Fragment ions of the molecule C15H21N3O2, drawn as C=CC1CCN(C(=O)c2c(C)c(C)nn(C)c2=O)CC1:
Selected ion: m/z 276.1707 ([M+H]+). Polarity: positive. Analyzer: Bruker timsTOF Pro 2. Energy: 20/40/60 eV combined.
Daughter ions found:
{"mz_values": [80.0502,108.0446,136.0400,137.0717,165.0665,182.0927,194.0928,276.1708],
 "intensity_values": [5,11,26,7,100,5,17,41],
 "label": ["C5H6N+","C6H6NO+","C7H6NO2+","C7H9N2O+","C8H9N2O2+","C8H12N3O2+","C9H12N3O2+","C15H22N3O2+"]}
